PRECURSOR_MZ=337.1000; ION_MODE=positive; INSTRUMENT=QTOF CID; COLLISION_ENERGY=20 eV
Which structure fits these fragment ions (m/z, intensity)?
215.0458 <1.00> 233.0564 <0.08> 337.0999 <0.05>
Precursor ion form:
[M+H]+
Molecular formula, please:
C16H14F2N2O4
Anyone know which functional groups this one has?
ester; benzene ring; pyrazole
What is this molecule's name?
(3,3-difluorocyclobutyl)methyl 3-(1,3-dioxaindan-5-yl)-1H-pyrazole-5-carboxylate
Give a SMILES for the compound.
O=C(OCC1CC(F)(F)C1)c1cc(-c2ccc3c(c2)OCO3)n[nH]1
